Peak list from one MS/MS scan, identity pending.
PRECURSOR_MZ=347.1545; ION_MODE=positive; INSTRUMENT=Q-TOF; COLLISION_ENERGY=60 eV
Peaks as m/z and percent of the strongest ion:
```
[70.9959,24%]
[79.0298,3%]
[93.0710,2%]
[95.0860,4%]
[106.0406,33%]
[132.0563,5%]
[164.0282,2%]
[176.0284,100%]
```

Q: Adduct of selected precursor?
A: [M+H]+
Q: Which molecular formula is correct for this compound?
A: C17H22N4O2S
Q: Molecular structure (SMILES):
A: COC(=O)C1(NCc2csc(-c3ncccn3)n2)CCC(C)CC1
